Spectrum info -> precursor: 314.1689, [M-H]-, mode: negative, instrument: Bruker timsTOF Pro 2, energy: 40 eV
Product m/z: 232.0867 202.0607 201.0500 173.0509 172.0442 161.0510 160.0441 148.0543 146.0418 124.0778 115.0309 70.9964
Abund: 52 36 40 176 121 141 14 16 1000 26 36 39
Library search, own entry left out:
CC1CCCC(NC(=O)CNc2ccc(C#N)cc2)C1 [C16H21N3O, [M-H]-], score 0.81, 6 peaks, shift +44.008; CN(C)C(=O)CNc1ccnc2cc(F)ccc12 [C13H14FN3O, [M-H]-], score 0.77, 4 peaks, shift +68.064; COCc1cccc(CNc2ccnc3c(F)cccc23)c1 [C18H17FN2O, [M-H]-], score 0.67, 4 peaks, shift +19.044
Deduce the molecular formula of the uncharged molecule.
C18H22FN3O
Annotated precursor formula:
C18H21FN3O-
Top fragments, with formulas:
173.0509 C10H6FN2-, 161.0510 C9H6FN2-, 146.0418 C9H5FN-
Annotated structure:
CN(C(=O)CNc1ccnc2cc(F)ccc12)C1CCCCC1
